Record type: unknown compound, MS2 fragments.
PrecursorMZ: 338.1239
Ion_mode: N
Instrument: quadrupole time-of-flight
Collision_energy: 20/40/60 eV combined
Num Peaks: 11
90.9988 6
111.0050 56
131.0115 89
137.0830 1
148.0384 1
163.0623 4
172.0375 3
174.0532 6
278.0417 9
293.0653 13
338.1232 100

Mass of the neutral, [M-H]- basis: 338.1239 + 1.0073 = 339.1312 Da
Got 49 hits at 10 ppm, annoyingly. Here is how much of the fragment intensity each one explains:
C15H16F3N5O +1.4 ppm, 100%
C12H26ClN5S2 -1.9 ppm, 97%
C11H23FN5O2PS +5.2 ppm, 100%
C15H22ClN5S +8.1 ppm, 97%
Result: C15H16F3N5O (+1.4 ppm, RDBE 9). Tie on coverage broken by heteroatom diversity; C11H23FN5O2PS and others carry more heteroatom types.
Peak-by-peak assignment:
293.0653 C13H8F3N4O-, loss of dimethylamine or ethylamine (C2H7N)
278.0417 C12H5F3N4O-, loss of C3H10N
174.0532 C8H7F3N-, loss of C7H8N4O
163.0623 C7H7N4O-, loss of C8H8F3N
131.0115 C6H2F3-, loss of C9H13N5O
111.0050 C6HF2-, loss of C9H14FN5O
90.9988 C6F-, loss of C9H15F2N5O
We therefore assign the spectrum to CN(Cc1cc(F)c(F)c(F)c1)C(=O)Nc1cncnc1N(C)C, a compound of formula C15H16F3N5O.
